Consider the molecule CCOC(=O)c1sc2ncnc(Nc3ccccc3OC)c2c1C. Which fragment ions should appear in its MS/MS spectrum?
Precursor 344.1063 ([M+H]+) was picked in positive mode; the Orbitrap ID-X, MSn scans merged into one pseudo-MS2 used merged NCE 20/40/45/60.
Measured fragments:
strong (>30%): 240.0590 [C13H10N3S+] 284.0490 [C14H10N3O2S+] 316.0751 [C15H14N3O3S+] 344.1060 [C17H18N3O3S+]
medium (5-30%): 65.0385 [C5H5+] 92.0494 [C6H6N+] 238.0434 [C13H8N3S+] 239.0512 256.0539 [C13H10N3OS+] 312.0802 [C16H14N3O2S+]
weak (<5%): 108.0443 [C6H6NO+] 123.0677 [C7H9NO+] 211.0324 212.0165 225.0356 257.0617 274.0406 285.0330 [C14H9N2O3S+] 300.0441 [C14H10N3O3S+] 301.0519 [C14H11N3O3S+]
